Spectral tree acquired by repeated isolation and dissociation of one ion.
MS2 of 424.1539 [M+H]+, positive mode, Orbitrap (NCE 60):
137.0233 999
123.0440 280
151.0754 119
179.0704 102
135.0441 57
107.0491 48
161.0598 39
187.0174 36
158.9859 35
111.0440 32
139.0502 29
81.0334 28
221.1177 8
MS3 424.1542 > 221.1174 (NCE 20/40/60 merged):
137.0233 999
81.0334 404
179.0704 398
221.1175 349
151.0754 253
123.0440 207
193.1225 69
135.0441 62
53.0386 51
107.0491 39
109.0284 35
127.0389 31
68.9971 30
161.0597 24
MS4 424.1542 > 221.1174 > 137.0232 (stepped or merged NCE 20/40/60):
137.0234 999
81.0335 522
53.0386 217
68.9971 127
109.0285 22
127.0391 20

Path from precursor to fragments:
C19H26N3O6S+ -(C6H9N3O3S)-> C13H17O3+
{"formula": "C19H25N3O6S", "smiles": "CCCOc1ccc(C(=O)NS(=O)(=O)c2cnn3c2OCCC3)c(OCCC)c1"}
